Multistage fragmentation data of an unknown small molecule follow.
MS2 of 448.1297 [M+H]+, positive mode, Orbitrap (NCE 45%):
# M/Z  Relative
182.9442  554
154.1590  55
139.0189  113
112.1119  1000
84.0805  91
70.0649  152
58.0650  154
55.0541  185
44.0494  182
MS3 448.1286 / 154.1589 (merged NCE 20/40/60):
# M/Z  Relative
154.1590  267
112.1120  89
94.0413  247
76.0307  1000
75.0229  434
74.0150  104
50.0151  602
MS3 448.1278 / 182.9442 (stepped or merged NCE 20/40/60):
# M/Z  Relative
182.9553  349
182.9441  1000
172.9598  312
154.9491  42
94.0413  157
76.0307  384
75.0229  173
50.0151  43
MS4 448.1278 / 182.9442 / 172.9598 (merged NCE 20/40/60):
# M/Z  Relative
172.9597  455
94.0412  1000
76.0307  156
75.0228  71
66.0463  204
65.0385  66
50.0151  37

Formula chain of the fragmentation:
C23H28BrFNO2+, minus C13H8BrFO2 gives C10H20N+
C23H28BrFNO2+, minus C16H24FNO gives C7H4BrO+
Q: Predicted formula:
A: C23H27BrFNO2
Q: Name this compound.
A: Ro 48-8071
Q: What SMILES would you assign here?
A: C=CCN(C)CCCCCCOc1ccc(C(=O)c2ccc(Br)cc2)c(F)c1
